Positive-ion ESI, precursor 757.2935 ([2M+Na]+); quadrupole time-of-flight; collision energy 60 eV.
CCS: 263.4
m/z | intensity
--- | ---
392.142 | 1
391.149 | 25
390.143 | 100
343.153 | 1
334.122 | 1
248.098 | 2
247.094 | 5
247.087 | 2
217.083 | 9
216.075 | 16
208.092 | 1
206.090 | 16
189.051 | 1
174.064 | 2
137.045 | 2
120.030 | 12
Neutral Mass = 367.1532
Formula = C20H21N3O4
Fragments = 390.143 C20H21N3NaO4+, 216.075 C9H11N3NaO2+, 206.090 C8H13N3NaO2+
Rdbe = 12
Smiles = COC1CC(c2nnc(C)o2)N(C(=O)COc2ccc3ccccc3c2)C1
